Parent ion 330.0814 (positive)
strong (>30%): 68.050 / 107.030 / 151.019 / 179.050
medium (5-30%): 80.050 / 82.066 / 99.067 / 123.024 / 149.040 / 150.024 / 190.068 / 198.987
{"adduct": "[M+H]+", "formula": "C14H16FNO5S", "fragments": "198.987 C8H4FO3S+, 150.024 C4H8NO3S+, 107.030 C7H4F+, 99.067 C5H9NO+, 82.066 C5H8N+, 68.050 C4H6N+", "rdbe": "7", "smiles": "COC1CC(CO)N(S(=O)(=O)c2cc3cc(F)ccc3o2)C1", "instrument": "Bruker timsTOF Pro 2", "collision_energy": "40 eV", "ccs": "166.5"}
